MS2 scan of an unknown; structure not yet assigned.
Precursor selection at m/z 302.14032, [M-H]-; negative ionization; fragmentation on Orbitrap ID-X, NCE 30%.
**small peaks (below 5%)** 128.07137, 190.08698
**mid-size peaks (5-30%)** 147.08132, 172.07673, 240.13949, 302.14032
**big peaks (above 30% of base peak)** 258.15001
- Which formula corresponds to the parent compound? C17H21NO4
- Tentative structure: Cc1cc2c(cc1C)OC(C(=O)N1CCCC(C(=O)O)C1)C2
